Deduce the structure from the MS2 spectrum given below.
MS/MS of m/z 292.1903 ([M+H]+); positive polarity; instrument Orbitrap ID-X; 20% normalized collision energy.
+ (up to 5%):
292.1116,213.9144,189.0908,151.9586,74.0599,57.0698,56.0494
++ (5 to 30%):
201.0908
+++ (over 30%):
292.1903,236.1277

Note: [M+H]+ assumed; M = 292.1903 - 1.0073 = 291.1830 Da.
Filtering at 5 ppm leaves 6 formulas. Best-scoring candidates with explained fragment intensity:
C15H27F2NS -0.7 ppm, 86%
C17H25NO3 -1.4 ppm, 91%
C12H26ClN5O +1.5 ppm, 16%
C11H26N5O2P +2.1 ppm, 16%
C10H22FN7O2 +3.9 ppm, 16%
C15H27F2NS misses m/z 74.0599; C17H25NO3 gets it as C3H8NO+.
Scoring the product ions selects C17H25NO3 (mass error -1.4 ppm, RDBE 6).
Fragment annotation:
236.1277 C13H18NO3+, loss of butene (C4H8)
201.0908 C13H13O2+, loss of C4H13NO
74.0599 C3H8NO+, loss of C14H18O2
57.0698 C4H9+, loss of C13H17NO3; butyl cation
Fragment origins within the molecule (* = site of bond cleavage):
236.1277 *NCC(O)COc1cccc2c1CCCC2=O
201.0908 *CC(*)COc1cccc2c1CCCC2=O
74.0599 *CC(O)CN*
57.0698 *C(C)(C)C
The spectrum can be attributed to Levobunolol, C17H25NO3, N(CC(O)COc1cccc2c1CCCC2=O)C(C)(C)C.
